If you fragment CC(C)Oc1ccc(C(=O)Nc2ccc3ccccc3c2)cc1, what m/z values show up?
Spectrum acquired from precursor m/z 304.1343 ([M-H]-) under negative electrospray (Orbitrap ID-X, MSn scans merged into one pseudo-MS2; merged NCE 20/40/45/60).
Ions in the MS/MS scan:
Big peaks (>30%): 260.0715 [C17H10NO2-]
Mid-size peaks (5-30%): 231.0688 / 232.0766 [C16H10NO-] / 304.1344 [C20H18NO2-]
Small peaks (<5%): 41.9984 [CNO-] / 204.0817 / 258.0558
